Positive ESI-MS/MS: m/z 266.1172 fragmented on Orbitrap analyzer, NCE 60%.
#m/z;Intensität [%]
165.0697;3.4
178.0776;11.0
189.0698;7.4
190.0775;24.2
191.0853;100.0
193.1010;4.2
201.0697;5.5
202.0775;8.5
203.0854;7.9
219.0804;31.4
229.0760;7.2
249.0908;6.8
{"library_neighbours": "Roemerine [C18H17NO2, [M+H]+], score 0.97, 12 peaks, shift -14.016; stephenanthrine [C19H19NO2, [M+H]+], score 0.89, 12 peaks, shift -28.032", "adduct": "[M+H]+", "formula": "C17H15NO2", "fragments": "249.0908 C17H13O2+, 219.0804 C16H11O+, 203.0854 C16H11+, 202.0775 C16H10+, 191.0853 C15H11+, 190.0775 C15H10+, 189.0698 C15H9+, 178.0776 C14H10+", "class": "Aporphines", "name": "Anonaine", "smiles": "c1ccc2c(c1)CC1NCCc3cc4c(c-2c31)OCO4"}
